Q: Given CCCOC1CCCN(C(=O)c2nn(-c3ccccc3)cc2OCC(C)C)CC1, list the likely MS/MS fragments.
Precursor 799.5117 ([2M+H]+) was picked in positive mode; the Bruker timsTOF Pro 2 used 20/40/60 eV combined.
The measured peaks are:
243.114	11	C14H15N2O2+
284.140	17	C16H18N3O2+
340.203	7	C20H26N3O2+
400.260	100	C23H34N3O3+
